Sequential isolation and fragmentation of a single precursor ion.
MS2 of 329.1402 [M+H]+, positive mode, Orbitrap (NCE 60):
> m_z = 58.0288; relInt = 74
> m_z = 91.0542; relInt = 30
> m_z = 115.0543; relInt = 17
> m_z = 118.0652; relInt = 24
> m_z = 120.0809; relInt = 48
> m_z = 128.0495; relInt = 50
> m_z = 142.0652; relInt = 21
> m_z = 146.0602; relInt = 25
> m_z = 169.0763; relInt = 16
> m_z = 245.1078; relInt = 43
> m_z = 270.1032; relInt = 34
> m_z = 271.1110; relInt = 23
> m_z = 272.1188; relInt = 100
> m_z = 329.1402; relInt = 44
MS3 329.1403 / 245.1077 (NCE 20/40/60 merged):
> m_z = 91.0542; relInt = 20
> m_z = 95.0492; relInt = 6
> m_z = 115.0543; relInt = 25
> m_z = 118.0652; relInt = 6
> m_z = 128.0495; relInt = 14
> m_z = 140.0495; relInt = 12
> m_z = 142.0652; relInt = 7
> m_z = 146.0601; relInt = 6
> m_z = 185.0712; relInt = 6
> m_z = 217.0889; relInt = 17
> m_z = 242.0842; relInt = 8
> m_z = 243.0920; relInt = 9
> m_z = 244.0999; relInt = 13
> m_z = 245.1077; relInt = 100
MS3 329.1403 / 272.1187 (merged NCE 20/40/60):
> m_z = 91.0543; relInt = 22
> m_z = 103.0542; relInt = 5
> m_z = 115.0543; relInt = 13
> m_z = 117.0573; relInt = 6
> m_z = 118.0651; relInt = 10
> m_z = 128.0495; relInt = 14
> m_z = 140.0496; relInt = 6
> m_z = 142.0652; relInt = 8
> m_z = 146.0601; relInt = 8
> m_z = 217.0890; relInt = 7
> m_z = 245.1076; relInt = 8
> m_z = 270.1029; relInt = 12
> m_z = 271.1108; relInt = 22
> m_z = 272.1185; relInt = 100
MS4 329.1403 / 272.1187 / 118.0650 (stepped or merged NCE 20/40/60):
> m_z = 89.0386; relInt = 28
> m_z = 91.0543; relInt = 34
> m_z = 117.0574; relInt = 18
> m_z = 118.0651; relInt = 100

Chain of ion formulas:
C20H17N4O+, minus C2H3NO gives C18H14N3+, minus C10H6N2 gives C8H8N+
formula: C20H16N4O
smiles: CNC(=O)c1ccc(-c2cnc3cnc(-c4ccccc4)cn23)cc1
name: AZ32
